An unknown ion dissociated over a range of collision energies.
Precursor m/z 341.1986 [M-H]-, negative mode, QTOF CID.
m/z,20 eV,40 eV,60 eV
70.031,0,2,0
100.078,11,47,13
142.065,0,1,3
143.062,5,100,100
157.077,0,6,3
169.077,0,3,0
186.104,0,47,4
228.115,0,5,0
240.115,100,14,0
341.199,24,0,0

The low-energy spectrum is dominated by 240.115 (C14H14N3O-), the high-energy spectrum by 143.062 (C9H7N2-).
1. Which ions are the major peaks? 240.115 C14H14N3O-, 186.104 C11H12N3-, 143.062 C9H7N2-, 100.078 C5H10NO-
2. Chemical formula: C19H26N4O2
3. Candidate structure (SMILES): CC(C)(C)C(=O)NCCC(=O)NCCNc1ccc2ccccc2n1
